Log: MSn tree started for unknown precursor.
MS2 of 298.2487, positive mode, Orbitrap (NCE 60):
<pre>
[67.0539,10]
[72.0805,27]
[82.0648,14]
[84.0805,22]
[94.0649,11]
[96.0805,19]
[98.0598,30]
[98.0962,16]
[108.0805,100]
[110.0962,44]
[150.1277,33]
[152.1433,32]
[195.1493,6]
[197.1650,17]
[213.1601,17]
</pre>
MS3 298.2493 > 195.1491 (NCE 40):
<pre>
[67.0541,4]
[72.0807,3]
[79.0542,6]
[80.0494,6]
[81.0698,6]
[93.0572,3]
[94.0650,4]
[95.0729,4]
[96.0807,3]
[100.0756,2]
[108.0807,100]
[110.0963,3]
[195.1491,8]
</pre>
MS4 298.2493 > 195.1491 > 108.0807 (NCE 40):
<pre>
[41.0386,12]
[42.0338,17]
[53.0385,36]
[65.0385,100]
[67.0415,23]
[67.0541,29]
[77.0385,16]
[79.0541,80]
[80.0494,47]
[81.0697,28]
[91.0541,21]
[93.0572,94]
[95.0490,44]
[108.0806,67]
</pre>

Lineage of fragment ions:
C16H32N3O2+ -(C5H13NO)-> C11H19N2O+ -(C4H9NO)-> C7H10N+
- Precursor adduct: [M+H]+
- From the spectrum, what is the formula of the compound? C16H31N3O2
- Output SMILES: C1CC(O)(CN2CCCCC2)CCN1CC(=O)NC(C)C
